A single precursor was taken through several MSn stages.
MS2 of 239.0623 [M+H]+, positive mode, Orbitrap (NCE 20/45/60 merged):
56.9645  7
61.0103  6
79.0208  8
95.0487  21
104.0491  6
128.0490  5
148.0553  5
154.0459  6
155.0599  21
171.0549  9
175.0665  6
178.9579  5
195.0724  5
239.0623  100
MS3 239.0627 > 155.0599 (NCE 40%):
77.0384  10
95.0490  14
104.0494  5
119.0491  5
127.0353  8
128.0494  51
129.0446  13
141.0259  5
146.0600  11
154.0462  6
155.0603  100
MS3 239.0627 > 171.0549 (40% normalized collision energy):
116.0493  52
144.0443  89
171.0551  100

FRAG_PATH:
C11H9F2N2O2+ -(CH2F2O2)-> C10H7N2+
C11H9F2N2O2+ -(CH2F2O)-> C10H7N2O+
1. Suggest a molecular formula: C11H8F2N2O2
2. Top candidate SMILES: O=C(O)c1cnn(-c2ccccc2)c1C(F)F
